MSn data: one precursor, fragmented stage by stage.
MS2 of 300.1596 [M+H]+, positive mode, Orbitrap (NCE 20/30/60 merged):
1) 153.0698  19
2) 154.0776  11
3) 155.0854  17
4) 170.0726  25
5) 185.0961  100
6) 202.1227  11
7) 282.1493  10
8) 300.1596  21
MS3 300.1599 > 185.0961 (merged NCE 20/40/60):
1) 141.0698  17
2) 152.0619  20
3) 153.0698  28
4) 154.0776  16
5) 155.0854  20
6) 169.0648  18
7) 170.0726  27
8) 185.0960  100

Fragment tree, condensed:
C18H22NO3+ -(C5H9NO2)-> C13H13O+
FORMULA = C18H21NO3
SMILES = COc1ccc2ccccc2c1CCNC(=O)C1CC(O)C1
